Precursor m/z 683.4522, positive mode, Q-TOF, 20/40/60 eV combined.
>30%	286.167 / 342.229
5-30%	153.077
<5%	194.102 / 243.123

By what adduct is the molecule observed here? [2M+H]+. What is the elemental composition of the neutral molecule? C19H27N5O. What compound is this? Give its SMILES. CN1CCN(C(=O)c2ncn(C(C)(C)C)n2)CC1Cc1ccccc1. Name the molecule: 2-benzyl-4-(1-tert-butyl-1H-1,2,4-triazole-3-carbonyl)-1-methylpiperazine.
